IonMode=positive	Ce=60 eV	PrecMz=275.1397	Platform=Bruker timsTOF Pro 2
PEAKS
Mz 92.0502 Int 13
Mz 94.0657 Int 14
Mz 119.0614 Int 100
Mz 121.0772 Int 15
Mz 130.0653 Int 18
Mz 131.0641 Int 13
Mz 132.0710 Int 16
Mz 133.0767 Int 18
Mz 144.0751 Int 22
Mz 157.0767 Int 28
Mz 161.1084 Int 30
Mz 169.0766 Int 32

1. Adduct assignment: [M+H]+
2. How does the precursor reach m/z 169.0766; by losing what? C4H10O3
3. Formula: C15H18N2O3
4. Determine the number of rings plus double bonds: 8
5. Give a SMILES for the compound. O=C(O)C1CC1C(=O)Nc1ccccc1N1CCCC1
